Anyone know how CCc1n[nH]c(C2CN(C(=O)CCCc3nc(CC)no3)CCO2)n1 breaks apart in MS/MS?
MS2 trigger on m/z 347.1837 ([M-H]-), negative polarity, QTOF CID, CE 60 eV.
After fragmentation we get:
136.0756 999 C8H10NO-
135.0680 906 C6H7N4-
95.0491 821 C6H7O-
151.0971 620 C7H11N4-
110.0718 615 C5H8N3-
122.0742 564 C6H8N3-
181.1061 246
132.0395 169
181.1114 149 C8H13N4O-
109.0632 137
107.0466 30
CCS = 199.9
